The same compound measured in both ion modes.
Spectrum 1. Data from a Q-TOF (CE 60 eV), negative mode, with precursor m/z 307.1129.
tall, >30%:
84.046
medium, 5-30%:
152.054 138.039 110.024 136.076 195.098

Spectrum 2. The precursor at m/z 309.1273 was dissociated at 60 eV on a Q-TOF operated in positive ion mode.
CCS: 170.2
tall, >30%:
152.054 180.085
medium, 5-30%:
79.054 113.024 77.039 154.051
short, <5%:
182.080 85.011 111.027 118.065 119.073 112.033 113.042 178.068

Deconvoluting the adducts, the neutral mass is 308.1202 from 307.1129 as [M-H]-; 308.1200 from 309.1273 as [M+H]+.
Q: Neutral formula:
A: C15H20N2O3S
Q: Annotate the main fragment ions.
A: from the [M+H]+ precursor, 180.085 C10H14NS+; 154.051 C7H8NO3+; 152.054 C8H10NS+; 118.065 C8H8N+; 113.024 C5H5O3+
Q: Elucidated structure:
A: O=C(O)C1CC1C(=O)NCCCc1nc2c(s1)CCCC2
